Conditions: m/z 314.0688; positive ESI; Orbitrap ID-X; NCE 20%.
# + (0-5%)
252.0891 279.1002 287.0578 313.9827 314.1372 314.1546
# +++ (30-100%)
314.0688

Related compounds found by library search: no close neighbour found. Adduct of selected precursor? [M+H]+. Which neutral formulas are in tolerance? C16H12ClN3O2 (-0.9 ppm), C13H15NO6S (-1.5 ppm), C9H11F4N5OS (-1.7 ppm), C7H14F3NO9 (-1.7 ppm), C10H13F2NO8 (+1.9 ppm); 28 CHNOPSFCl formulas within 5 ppm. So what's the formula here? C16H12ClN3O2. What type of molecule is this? Azoles / Pyrazoles. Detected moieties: carboxylic acid, benzene ring, pyrazole, aryl chloride. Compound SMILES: Nc1c(-c2ccc(Cl)cc2)cnn1-c1ccc(C(=O)O)cc1.
